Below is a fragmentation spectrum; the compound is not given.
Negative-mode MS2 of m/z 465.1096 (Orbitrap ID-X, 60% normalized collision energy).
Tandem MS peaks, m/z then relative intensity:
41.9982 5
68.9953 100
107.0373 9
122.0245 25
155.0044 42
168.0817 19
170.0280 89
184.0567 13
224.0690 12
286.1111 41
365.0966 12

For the [M-H]- case the neutral comes to 465.1096 + 1.0073 = 466.1169 Da.
193 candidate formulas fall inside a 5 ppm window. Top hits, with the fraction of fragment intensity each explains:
C14H25F3N4O6S2 +0.2 ppm, 88%
C12H19F5N8O4S -0.3 ppm, 88%
C17H22ClF3N6O2S +0.7 ppm, 100%
C22H21F3N2O4S -1.2 ppm, 100%
Result: C22H21F3N2O4S (-1.2 ppm, RDBE 12). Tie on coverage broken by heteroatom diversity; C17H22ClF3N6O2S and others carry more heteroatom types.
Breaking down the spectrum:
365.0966 C20H17N2O3S-, loss of C2H3F3O
224.0690 C12H9F3N-, loss of C10H11NO4S
170.0280 C7H8NO2S-, loss of C15H12F3NO2
168.0817 C12H10N-, loss of C10H10F3NO4S
155.0044 C6H5NO2S-, loss of C16H15F3NO2
68.9953 CF3-, loss of C21H20N2O4S
41.9982 CNO-, loss of C21H20F3NO3S; cyanate
Give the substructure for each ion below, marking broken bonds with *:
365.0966 *Cn1cc(C(=O)Nc2ccc(S(C)(=O)=O)cc2)c(C)c1-c1ccccc1*
224.0690 *c1cn(*)c(-c2ccccc2C(F)(F)F)c1C
170.0280 *Nc1ccc(S(C)(=O)=O)cc1
155.0044 *Nc1ccc(S(*)(=O)=O)cc1
Classification: Anilides
Pretty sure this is Esaxerenone, C22H21F3N2O4S, SMILES Cc1c(C(=O)Nc2ccc(S(C)(=O)=O)cc2)cn(CCO)c1-c1ccccc1C(F)(F)F.
